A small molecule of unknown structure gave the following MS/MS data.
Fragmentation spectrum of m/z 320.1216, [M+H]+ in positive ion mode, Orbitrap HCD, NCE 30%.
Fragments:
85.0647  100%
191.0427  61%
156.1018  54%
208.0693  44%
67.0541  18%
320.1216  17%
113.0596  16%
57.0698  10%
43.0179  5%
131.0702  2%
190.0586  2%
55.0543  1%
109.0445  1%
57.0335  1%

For [M+H]+ the neutral molecule weighs 320.1216 - 1.0073 = 319.1143.
Candidates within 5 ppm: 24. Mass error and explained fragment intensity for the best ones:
C13H16F3N3O3 -0.2 ppm, 100%
C11H13N9O3 +0.6 ppm, 100%
C14H20F2NO3P -1.8 ppm, 100%
C11H21N5O2S2 +2.1 ppm, 99%
C10H17N5O7 +4.8 ppm, 100%
Tie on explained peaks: C13H16F3N3O3 vs C11H13N9O3. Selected C13H16F3N3O3 at -0.2 ppm, RDBE 6.
Fragment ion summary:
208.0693 C7H9F3N3O+, loss of C6H8O2
191.0427 C7H6F3N2O+, loss of C6H11NO2
156.1018 C8H14NO2+, loss of C5H3F3N2O
85.0647 C5H9O+, loss of C8H8F3N3O2
67.0541 C5H7+, loss of C8H10F3N3O3
Bond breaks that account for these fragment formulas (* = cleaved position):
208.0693 *NCCn1nc(C(F)(F)F)ccc1=O
191.0427 *CCn1nc(C(F)(F)F)ccc1=O
156.1018 *CCNC(=O)C1CCOCC1
85.0647 *C1CCOCC1
It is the C13H16F3N3O3 compound drawn as O=C(NCCn1nc(C(F)(F)F)ccc1=O)C1CCOCC1.
